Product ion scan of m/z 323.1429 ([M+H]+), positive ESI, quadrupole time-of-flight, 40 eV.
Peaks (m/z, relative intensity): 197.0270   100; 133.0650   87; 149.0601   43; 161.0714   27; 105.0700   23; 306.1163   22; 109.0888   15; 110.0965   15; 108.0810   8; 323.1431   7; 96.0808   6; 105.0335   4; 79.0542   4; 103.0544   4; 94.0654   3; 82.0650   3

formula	C16H22N2O3S
smiles	O=S(=O)(c1ccc2c(c1)CCCO2)N1CCCC12CCNC2
name	1-(3,4-dihydro-2H-1-benzopyran-6-sulfonyl)-1,7-diazaspiro[4.4]nonane
